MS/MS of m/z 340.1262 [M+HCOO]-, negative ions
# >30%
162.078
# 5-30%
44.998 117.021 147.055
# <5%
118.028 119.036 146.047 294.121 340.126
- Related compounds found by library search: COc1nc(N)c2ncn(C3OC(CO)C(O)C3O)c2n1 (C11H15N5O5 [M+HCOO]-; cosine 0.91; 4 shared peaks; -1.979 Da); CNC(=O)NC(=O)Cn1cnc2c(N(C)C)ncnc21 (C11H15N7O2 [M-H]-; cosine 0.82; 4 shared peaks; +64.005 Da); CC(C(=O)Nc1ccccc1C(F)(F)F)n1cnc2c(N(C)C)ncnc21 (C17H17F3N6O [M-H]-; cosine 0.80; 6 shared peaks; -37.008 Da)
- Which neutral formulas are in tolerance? C12H17N5O4 (-0.2 ppm), C10H19F2N5OS (+0.5 ppm), C7H17F4N5O3 (+4.2 ppm), C11H21NO8 (+4.3 ppm); 10 CHNOPSFCl formulas within 5 ppm
- Formula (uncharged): C12H17N5O4
- Class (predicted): Nucleosides, nucleotides, and analogues > Purine nucleosides
- Inferred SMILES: OC1C(CO)OC(n2cnc3c(N(C)C)ncnc32)C1O
- Molecule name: N6,N6-Dimethyladenosine
- Instrument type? Orbitrap ID-X, MSn scans merged into one pseudo-MS2
- Collision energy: merged NCE 15/20/40/60
